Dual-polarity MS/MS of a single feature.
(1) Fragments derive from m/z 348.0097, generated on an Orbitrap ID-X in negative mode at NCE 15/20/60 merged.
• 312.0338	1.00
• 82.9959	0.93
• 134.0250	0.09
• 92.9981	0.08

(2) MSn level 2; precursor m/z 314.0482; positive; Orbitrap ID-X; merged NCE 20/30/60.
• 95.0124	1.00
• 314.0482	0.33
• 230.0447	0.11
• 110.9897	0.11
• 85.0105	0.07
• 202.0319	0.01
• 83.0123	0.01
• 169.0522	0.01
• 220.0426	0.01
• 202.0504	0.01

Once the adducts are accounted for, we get 313.0403 from 348.0097 as [M+Cl]-; 313.0409 from 314.0482 as [M+H]+.
Elemental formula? C16H11NO4S. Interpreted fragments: from the [M+H]+ precursor, 230.0447 C12H8NO4+, 110.9897 C5H3OS+, 95.0124 C5H3O2+, 85.0105 C4H5S+. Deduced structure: O=C(Oc1cccc(NC(=O)c2cccs2)c1)c1ccco1.
